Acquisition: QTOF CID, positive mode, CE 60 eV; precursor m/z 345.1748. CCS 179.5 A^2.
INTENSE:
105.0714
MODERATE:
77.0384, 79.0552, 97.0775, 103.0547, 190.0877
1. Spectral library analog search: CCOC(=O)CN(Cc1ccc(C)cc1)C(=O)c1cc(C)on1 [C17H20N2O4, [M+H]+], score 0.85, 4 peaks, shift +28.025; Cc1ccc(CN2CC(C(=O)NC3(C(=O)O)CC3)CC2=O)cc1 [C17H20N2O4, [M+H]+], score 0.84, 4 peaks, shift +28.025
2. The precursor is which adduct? [M+H]+
3. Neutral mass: 344.1671
4. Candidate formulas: C18H24N4OS (+1.3 ppm), C15H22F6N2 (-3.5 ppm), C13H24F4N4S (+5.1 ppm), C15H28N4OS2 (-8.5 ppm), C11H25FN4O7 (-9.3 ppm); 50 CHNOPSFCl formulas within 10 ppm
5. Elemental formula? C18H24N4OS
6. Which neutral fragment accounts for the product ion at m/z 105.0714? C10H16N4OS
7. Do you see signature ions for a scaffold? 77.0384 = phenyl
8. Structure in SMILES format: Cc1ccccc1CN1CCCN(CC(=O)Nc2nccs2)CC1
